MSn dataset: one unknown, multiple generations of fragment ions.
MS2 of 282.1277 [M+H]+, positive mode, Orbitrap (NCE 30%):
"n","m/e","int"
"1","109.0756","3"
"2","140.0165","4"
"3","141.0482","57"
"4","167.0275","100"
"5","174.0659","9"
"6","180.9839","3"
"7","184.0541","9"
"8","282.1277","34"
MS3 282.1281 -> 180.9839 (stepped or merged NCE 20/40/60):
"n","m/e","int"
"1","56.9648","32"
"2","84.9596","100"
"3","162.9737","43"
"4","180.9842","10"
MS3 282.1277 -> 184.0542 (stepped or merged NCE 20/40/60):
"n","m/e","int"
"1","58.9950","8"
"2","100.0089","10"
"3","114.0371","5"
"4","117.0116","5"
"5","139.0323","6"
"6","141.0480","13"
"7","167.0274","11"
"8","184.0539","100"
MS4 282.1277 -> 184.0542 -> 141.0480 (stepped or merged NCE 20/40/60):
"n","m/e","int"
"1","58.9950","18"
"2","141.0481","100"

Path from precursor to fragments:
C13H20N3O2S+ -(C6H10O)-> C7H10N3OS+ -(CHNO)-> C6H9N2S+
- State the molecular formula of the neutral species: C13H19N3O2S
- What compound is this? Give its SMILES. C1CC1Nc1ncc(C(=O)NC(C)C2CCOC2)s1
